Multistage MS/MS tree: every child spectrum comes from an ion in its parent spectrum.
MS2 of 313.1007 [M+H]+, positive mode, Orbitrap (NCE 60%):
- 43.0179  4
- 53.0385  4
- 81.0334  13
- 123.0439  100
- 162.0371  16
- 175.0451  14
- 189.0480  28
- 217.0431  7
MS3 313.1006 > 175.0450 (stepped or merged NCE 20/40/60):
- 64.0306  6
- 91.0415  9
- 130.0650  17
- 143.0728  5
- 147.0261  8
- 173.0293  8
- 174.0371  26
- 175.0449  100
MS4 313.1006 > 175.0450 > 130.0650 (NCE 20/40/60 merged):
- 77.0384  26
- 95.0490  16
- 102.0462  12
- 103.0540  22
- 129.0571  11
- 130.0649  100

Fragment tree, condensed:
C17H17N2O2S+ -(C7H8NO2)-> C10H9NS+ -(CHS)-> C9H8N+
1. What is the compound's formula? C17H16N2O2S
2. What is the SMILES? Cc1cc(C(=O)NCc2ccnc(-c3ccsc3)c2)c(C)o1
